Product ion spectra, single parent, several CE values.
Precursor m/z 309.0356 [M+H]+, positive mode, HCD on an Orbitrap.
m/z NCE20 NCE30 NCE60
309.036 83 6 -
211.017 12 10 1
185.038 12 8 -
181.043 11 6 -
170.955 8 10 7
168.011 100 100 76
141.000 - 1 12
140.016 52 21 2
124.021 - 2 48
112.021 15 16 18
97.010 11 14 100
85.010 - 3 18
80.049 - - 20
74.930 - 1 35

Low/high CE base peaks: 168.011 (C7H6NO2S+) / 97.010 (C5H5S+).
Write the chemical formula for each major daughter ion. 211.017 C8H7N2O3S+; 185.038 C7H9N2O2S+; 181.043 C8H9N2OS+; 168.011 C7H6NO2S+; 140.016 C6H6NOS+; 124.021 C6H6NS+; 112.021 C5H6NS+; 97.010 C5H5S+. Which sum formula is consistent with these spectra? C13H12N2O3S2. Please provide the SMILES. CC(=NNC(=O)Cc1cccs1)c1ccc(C(=O)O)s1.
